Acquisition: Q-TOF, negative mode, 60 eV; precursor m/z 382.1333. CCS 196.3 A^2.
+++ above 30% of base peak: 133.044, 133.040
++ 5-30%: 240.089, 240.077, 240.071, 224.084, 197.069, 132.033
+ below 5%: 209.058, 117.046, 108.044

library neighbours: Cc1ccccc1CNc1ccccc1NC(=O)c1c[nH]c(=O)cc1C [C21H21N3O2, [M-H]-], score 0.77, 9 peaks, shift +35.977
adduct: [M+Cl]-
neutral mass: 347.1634
formula: C21H21N3O2
fragments: 240.077 C13H10N3O2-; 224.084 C13H10N3O-; 133.040 C7H5N2O-
groups: amide, aniline nitrogen, benzene ring, pyridine
smiles: Cc1ccccc1CNc1ccccc1NC(=O)c1ccc(=O)n(C)c1
